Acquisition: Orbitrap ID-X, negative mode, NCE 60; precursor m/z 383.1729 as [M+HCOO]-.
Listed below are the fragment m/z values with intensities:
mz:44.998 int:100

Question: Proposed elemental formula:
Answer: C19H22N4O2
Question: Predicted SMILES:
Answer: c1(C(=O)N2CCN(C)c3ccccc3C2)ccc(CNC(N)=O)cc1
